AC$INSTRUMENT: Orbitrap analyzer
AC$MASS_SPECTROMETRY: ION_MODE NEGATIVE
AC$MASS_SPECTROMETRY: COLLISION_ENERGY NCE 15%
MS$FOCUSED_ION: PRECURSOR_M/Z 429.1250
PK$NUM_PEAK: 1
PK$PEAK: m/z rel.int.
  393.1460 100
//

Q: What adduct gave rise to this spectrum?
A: [M+Cl]-
Q: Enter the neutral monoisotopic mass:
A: 394.1554
Q: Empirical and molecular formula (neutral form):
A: C20H19FN6O2
Q: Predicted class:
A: Quinolines and derivatives / Haloquinolines
Q: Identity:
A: Nanatinostat
Q: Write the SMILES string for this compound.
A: O=C(NO)c1cnc(N2CC3C(C2)C3NCc2ccc3cc(F)ccc3n2)nc1
